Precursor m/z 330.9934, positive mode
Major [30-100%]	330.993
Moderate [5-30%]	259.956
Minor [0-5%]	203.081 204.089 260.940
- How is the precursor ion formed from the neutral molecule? [M+H]+
- Candidate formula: C11H11IN2O2
- Top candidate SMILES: CCc1nnc(-c2ccc(OC)c(I)c2)o1
- MS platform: Orbitrap ID-X
- Energy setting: NCE 20
